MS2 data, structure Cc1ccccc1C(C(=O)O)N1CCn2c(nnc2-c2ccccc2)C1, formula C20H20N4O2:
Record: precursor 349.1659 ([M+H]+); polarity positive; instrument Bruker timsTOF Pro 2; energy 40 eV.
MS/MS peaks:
# intense, > 30 %
201.1146 [C11H13N4+]; 173.0950; 172.0880 [C10H10N3+]
# moderate, 5–30 %
349.1669 [C20H21N4O2+]; 199.0989 [C11H11N4+]; 158.0724 [C9H8N3+]; 149.0607 [C9H9O2+]; 121.0661 [C8H9O+]; 104.0511 [C7H6N+]
# faint, ≤ 5 %
119.0866; 105.0706 [C8H9+]; 103.0551 [C8H7+]; 93.0709 [C7H9+]
Collision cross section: 184.5
